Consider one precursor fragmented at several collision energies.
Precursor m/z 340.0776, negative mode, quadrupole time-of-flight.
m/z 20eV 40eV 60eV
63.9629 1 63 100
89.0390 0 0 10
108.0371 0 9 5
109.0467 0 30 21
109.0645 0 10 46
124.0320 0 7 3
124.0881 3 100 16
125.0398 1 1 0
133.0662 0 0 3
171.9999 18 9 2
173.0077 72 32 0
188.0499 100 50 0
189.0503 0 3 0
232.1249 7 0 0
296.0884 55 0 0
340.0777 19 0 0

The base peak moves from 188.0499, C6H10N3O2S-, at the lowest energy to 63.9629, O2S-, at the highest.
ADDUCT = [M-H]-
FRAGMENTS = 296.0884 C13H15FN3O2S-; 188.0499 C6H10N3O2S-; 173.0077 C7H6FO2S-; 124.0881 C6H10N3-; 109.0645 C7H9O-; 109.0467 C7H6F-; 89.0390 C7H5-; 63.9629 O2S-
FORMULA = C14H16FN3O4S
SMILES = CCc1nn(C)cc1NS(=O)(=O)c1cc(F)c(C)c(C(=O)O)c1
